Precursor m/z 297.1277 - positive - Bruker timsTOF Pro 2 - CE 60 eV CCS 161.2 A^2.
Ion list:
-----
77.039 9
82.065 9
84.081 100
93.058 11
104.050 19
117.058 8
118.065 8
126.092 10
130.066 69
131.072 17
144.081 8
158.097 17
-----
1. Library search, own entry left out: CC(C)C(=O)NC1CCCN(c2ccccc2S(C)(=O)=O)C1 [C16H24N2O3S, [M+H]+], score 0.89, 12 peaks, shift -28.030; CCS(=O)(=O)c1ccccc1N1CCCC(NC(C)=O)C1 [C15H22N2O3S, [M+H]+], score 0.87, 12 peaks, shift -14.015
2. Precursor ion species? [M+H]+
3. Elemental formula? C14H20N2O3S
4. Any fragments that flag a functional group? 84.081 = tetrahydropyridinium (piperidine type), 77.039 = phenyl
5. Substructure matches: amide, sulfone, aniline nitrogen, benzene ring, piperidine
6. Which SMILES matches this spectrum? CC(=O)NC1CCCN(c2ccccc2S(C)(=O)=O)C1
7. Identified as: N-[1-(2-methanesulfonylphenyl)piperidin-3-yl]acetamide
